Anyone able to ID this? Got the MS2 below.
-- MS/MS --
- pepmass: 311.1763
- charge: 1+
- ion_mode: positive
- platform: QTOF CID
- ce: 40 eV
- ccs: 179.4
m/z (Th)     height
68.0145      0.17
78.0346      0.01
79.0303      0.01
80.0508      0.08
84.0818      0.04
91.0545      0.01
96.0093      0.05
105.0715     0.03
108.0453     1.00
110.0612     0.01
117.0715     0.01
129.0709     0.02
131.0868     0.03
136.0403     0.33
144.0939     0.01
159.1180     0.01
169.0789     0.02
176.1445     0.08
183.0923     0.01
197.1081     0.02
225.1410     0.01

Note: [M+H]+ assumed; M = 311.1763 - 1.0073 = 310.1690 Da.
Formula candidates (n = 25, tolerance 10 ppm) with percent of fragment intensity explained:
C16H23FN2O3 -0.8 ppm, 98%
C19H22N2O2 +2.9 ppm, 99%
C14H23ClN6 +5.6 ppm, 87%
C12H19FN8O +7.9 ppm, 81%
C16H26N2O2S -8.0 ppm, 97%
Rather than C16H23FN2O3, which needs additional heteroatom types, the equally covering C19H22N2O2 is selected (+2.9 ppm, RDBE 10).
Consistent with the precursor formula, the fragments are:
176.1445 C12H18N+, loss of C7H5NO2
136.0403 C7H6NO2+, loss of C12H17N
108.0453 C6H6NO+, loss of C13H17NO
80.0508 C5H6N+, loss of C14H17NO2
68.0145 C3H2NO+, loss of C16H21NO
Rough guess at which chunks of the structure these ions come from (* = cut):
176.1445 *N1CCC(c2ccccc2C)CC1
136.0403 *C(=O)c1conc1C1CC1
108.0453 *c1conc1C1CC1
80.0508 *C1CCN(*)CC1
Hence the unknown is Cc1ccccc1C1CCN(C(=O)c2conc2C2CC2)CC1, corresponding to C19H22N2O2.
